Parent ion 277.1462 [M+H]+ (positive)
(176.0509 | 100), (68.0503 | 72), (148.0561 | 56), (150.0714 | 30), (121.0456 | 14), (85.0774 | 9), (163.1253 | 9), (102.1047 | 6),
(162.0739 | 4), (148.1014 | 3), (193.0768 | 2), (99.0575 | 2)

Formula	C14H17FN4O
Fragments	176.0509 C10H7FNO+, 148.0561 C9H7FN+, 68.0503 C4H6N+
Name	rac-(3R,4R)-1-(7-fluoro-4-methyl-1H-indole-2-carbonyl)pyrrolidine-3,4-diamine
Smiles	Cc1ccc(F)c2[nH]c(C(=O)N3CC(N)C(N)C3)cc12
Instrument	Bruker timsTOF Pro 2
Collision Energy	40 eV
Ccs	170.7
